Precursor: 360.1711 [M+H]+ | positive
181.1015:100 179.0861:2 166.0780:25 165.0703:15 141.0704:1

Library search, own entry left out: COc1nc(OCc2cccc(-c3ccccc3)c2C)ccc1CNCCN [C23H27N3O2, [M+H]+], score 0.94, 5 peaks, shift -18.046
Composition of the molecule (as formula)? C22H21N3O2
What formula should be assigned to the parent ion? C22H22N3O2+
RDBE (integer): 14
What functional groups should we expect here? amide; benzene ring; pyrimidine
Which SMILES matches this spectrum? c1(-c2cccc(C)c2)cccc(CNC(=O)c2cc(=O)[nH]c(C3CC3)n2)c1
Give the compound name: 2-cyclopropyl-N-({3'-methyl-[1,1'-biphenyl]-3-yl}methyl)-6-oxo-1,6-dihydropyrimidine-4-carboxamide
MS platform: Bruker timsTOF Pro 2
CE: 40 eV
CCS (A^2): 204.4
